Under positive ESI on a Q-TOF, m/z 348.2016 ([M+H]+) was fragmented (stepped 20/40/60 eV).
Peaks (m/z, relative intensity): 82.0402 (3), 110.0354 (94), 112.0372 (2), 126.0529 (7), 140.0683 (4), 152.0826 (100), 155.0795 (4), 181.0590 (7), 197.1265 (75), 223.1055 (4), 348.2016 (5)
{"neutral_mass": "347.1933", "fragments": "197.1265 C8H16F3N2+, 181.0590 C6H8F3N2O+, 152.0826 C7H10N3O+, 126.0529 C4H7F3N+, 110.0354 C4H4N3O+", "formula": "C15H24F3N5O", "rdbe": "5", "groups": "tertiary amine, urea, pyrazole, trifluoromethyl", "smiles": "CC1CN(CC(F)(F)F)CCN(C(=O)Nc2cnn(C(C)C)c2)C1"}
